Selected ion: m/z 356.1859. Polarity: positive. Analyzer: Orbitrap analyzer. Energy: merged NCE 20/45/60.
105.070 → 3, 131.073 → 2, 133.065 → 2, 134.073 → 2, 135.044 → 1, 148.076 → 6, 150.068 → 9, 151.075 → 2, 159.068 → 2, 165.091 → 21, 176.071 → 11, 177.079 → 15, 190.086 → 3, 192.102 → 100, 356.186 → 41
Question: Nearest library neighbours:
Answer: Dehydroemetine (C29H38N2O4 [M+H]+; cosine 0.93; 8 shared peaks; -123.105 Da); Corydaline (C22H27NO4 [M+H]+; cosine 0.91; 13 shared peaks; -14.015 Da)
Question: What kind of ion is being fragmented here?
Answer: [M+H]+
Question: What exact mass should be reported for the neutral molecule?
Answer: 355.1784
Question: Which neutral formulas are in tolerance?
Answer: C21H25NO4 (+0.7 ppm), C16H26ClN5O2 (+3.2 ppm), C11H26FN7O3S (-4.4 ppm), C16H34ClNOS2 (+4.5 ppm); 21 CHNOPSFCl formulas within 5 ppm
Question: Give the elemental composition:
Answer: C21H25NO4
Question: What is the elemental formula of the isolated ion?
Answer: C21H26NO4+
Question: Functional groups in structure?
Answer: methoxy, tertiary amine, benzene ring
Question: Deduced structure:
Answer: COc1cc2c(cc1OC)C1Cc3ccc(OC)c(OC)c3CN1CC2
Question: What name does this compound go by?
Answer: Rotundine
